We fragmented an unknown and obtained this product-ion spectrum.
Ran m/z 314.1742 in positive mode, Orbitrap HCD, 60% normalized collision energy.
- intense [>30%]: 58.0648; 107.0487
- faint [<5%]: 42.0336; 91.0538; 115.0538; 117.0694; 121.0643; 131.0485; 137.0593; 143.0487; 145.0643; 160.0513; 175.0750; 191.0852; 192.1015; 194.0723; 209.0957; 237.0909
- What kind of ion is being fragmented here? [M]+
- State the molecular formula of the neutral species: C19H24NO3+
- Origin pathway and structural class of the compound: Alkaloids > Tyrosine alkaloids
- Deduced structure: COc1cc2c(cc1O)CC[N+](C)(C)C2Cc1ccc(O)cc1
- Any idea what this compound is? Lotusine
- Found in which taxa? Nelumbo nucifera, Magnolia officinalis
